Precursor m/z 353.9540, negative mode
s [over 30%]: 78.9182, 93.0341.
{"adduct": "[M+Cl]-", "formula": "C14H10BrNO3", "fragments": "93.0341 C6H5O-", "smiles": "O=C(Nc1cccc(Br)c1)c1ccc2c(c1)OCO2", "instrument": "Orbitrap ID-X", "collision_energy": "NCE 60"}
